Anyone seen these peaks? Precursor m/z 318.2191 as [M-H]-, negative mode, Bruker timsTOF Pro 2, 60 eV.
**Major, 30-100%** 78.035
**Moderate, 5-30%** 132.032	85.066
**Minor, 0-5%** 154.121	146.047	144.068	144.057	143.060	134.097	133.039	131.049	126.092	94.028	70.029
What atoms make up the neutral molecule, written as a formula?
C18H29N3O2
Candidate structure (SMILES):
CCC(NC(=O)N1CCCC1(CO)CC(C)C)c1ccncc1
